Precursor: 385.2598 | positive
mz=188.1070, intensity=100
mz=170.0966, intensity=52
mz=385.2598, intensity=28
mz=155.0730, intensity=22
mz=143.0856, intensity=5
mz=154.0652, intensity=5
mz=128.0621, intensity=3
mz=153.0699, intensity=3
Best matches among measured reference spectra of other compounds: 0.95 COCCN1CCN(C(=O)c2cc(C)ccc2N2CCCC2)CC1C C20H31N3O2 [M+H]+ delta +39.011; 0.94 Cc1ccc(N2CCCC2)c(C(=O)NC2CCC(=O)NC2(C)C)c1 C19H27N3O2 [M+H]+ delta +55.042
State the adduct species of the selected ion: [M+H]+
Possible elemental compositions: C22H32N4O2 (0.0 ppm), C14H34ClFN8O (-0.8 ppm), C14H36N6O4S (+1.7 ppm), C16H38Cl2N6 (-2.5 ppm), C19H33FN4O3 (-3.0 ppm); 20 CHNOPSFCl formulas within 5 ppm
What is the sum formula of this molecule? C22H32N4O2
Which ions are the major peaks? 188.1070 C12H14NO+; 170.0966 C12H12N+; 155.0730 C11H9N+; 154.0652 C11H8N+; 143.0856 C11H11+
In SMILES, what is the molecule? Cc1ccc(N2CCCC2)c(C(=O)NC2CCN(C3CCN(C)C3=O)CC2)c1
Which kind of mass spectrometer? Orbitrap ID-X
CE: NCE 20/30/45/60 merged
